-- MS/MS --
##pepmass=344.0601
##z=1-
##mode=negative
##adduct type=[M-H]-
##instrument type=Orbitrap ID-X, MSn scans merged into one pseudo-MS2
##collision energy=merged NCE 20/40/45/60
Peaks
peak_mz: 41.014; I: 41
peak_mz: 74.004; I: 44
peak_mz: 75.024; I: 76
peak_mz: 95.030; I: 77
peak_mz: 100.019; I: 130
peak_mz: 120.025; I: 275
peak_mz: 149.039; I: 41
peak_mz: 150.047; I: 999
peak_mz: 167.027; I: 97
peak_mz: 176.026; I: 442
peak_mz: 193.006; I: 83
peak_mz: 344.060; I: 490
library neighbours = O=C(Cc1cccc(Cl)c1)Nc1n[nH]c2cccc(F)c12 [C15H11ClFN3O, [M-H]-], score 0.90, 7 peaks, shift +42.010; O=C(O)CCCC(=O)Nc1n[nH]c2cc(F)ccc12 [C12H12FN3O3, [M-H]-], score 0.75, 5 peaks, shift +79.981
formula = C17H13ClFN3O2
fragments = 176.026 C8H3FN3O-; 167.027 C9H8ClO-; 150.047 C7H5FN3-; 120.025 C7H3FN-; 100.019 C7H2N-
smiles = C1COc2ccc(Cl)cc2C1C(=O)Nc1n[nH]c2ccc(F)cc12
